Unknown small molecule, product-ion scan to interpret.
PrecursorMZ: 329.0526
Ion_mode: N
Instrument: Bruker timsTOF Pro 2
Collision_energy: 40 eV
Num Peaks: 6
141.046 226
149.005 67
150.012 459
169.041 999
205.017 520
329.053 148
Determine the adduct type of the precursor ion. [M-H]-. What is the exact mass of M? 330.0594. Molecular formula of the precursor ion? C17H14ClN2OS-. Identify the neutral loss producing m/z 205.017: C7H8S. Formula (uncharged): C17H15ClN2OS. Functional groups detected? amide, benzene ring, indole, thiophene, aryl chloride. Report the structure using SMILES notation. O=C(c1[nH]c2ccccc2c1Cl)N1CC(Cc2ccsc2)C1.
